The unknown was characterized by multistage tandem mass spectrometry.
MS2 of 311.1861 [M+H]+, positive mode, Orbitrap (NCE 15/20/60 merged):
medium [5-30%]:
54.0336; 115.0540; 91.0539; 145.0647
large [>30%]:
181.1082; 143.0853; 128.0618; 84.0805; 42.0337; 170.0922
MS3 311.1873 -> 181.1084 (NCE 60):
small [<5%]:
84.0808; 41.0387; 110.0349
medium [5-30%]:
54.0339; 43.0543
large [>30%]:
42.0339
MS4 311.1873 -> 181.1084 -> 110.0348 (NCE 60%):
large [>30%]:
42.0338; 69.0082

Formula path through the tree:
C18H23N4O+ -(C10H10)-> C8H13N4O+ -(C4H9N)-> C4H4N3O+
Formula: C18H22N4O
Smiles: Cc1c(C(=O)N2CC=C(c3ccccc3)CC2)nnn1C(C)C
